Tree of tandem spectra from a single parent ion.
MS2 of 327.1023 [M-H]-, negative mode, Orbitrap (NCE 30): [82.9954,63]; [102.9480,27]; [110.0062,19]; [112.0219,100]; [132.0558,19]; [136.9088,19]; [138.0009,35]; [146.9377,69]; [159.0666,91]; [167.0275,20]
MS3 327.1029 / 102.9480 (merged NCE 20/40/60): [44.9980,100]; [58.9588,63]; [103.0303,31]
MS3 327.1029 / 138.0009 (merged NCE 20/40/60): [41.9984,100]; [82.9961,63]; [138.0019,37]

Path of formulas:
C15H15N6OS-, minus C9H11N5 gives C6H4NOS-
FORMULA	C15H16N6OS
SMILES	Cn1nc(-c2cnccn2)cc1CNC(=O)NCc1cccs1
